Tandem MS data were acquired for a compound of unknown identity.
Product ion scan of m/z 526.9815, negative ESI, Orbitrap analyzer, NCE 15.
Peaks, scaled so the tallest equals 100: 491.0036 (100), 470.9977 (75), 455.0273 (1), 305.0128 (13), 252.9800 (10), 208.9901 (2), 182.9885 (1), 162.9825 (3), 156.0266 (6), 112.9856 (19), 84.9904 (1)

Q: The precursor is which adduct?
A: [M+Cl]-
Q: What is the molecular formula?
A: C17H9ClF8N2O4
Q: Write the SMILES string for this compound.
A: O=C(NC(=O)c1c(F)cccc1F)Nc1ccc(OC(F)(F)C(F)OC(F)(F)F)c(Cl)c1
Q: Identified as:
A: Novaluron
